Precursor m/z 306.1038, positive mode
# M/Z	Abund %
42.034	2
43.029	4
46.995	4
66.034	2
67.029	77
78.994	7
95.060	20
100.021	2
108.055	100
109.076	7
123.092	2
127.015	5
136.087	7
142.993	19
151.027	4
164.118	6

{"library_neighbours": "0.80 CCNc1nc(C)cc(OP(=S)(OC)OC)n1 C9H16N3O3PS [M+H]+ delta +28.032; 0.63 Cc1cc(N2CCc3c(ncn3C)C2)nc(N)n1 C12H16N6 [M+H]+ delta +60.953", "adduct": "[M+H]+", "neutral_mass": "305.0963", "formula": "C11H20N3O3PS", "fragments": "164.118 C9H14N3+, 142.993 C2H8O3PS+, 136.087 C7H10N3+, 95.060 C5H7N2+", "class": "Organic acids and derivatives > Organic thiophosphoric acids and derivatives > Thiophosphoric acid esters", "smiles": "CCN(CC)c1nc(C)cc(OP(=S)(OC)OC)n1", "name": "Pirimiphos-methyl", "instrument": "Orbitrap ID-X", "collision_energy": "60% (normalized)"}
